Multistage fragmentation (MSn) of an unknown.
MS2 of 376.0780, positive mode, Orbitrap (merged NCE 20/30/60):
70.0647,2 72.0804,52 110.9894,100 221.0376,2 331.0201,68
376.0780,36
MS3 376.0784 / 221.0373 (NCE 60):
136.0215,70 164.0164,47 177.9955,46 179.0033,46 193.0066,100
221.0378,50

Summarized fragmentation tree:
C17H18N3O3S2+, minus C7H9NOS gives C10H9N2O2S+
Question: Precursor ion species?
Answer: [M+H]+
Question: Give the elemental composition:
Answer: C17H17N3O3S2
Question: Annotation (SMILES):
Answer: CN(C)CCN(C(=O)c1cccs1)c1nc2cc3c(cc2s1)OCO3
